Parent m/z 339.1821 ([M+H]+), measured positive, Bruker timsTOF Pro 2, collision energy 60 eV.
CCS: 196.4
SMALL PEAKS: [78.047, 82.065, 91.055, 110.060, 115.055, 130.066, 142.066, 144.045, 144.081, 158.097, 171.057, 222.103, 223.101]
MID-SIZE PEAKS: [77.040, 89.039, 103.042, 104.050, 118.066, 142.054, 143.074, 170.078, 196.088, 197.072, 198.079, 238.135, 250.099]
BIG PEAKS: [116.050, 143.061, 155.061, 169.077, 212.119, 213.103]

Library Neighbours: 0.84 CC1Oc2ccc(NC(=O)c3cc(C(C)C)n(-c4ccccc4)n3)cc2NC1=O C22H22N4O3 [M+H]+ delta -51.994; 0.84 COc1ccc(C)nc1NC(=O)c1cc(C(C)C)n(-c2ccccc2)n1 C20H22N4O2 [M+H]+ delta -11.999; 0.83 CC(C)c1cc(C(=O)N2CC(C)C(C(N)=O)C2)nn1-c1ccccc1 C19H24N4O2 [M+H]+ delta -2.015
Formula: C19H22N4O2
Precursor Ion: C19H23N4O2+
Fragments: 213.103 C13H13N2O+; 212.119 C13H14N3+; 197.072 C12H9N2O+; 196.088 C12H10N3+; 169.077 C11H9N2+; 155.061 C10H7N2+; 143.061 C9H7N2+; 77.040 C6H5+
Smiles: CCc1ncc(CNC(=O)c2cc(C(C)C)n(-c3ccccc3)n2)o1
